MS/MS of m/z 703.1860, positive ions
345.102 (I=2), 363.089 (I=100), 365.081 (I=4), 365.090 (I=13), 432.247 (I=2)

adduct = [2M+Na]+
formula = C16H18ClFN2O3
instrument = Bruker timsTOF Pro 2
collision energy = 40 eV
ccs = 293.4
